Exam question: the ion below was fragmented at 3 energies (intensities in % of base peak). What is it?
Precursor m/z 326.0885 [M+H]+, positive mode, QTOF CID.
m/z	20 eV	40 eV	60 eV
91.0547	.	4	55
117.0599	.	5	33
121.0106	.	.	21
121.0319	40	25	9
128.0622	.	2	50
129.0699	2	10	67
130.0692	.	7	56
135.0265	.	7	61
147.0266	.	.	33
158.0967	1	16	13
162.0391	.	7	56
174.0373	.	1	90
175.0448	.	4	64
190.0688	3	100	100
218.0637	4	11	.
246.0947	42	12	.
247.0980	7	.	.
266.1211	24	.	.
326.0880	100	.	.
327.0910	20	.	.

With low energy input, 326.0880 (C15H20NO3S2+) is the prominent product ion; with high energy input, 190.0688 (C11H12NS+) is.
Q: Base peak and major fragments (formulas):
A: 246.0947 C14H16NOS+, 218.0637 C12H12NOS+, 190.0688 C11H12NS+, 175.0448 C10H9NS+, 174.0373 C10H8NS+, 130.0692 C6H12NS+, 121.0319 C4H9O2S+
Q: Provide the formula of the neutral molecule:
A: C15H19NO3S2
Q: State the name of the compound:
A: 5-ethyl-3-(3-methanesulfonylpropyl)-4-phenyl-2,3-dihydro-1,3-thiazol-2-one
Q: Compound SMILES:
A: CCc1sc(=O)n(CCCS(C)(=O)=O)c1-c1ccccc1
